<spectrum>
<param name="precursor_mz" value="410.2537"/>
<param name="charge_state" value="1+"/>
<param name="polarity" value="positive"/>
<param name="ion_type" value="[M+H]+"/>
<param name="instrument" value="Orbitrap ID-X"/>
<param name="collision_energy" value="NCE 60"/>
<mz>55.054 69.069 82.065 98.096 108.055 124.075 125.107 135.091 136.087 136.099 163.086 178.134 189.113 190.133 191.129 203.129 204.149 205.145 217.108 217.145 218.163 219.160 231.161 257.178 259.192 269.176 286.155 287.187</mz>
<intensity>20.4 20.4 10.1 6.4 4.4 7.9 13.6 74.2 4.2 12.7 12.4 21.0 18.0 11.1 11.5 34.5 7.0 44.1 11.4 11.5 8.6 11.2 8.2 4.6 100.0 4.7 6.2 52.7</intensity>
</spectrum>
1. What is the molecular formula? C23H31N5O2
2. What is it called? 1-[2-(AZEPAN-1-YL)PYRIMIDIN-5-YL]-N-(2-METHOXYPHENYL)PIPERIDINE-4-CARBOXAMIDE
3. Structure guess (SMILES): N1(c2ncc(N3CCC(C(=O)Nc4ccccc4OC)CC3)cn2)CCCCCC1
